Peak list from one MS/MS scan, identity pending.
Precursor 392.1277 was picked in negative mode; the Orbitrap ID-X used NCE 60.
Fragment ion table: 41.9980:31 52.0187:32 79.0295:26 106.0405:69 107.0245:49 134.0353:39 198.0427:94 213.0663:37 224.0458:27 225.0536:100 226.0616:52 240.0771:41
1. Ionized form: [M-H]-
2. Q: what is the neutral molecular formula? C18H23N3O5S
3. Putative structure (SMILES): COc1cccc(C(=O)Nc2c3c(nn2C(C)(C)C)CS(=O)(=O)C3)c1OC
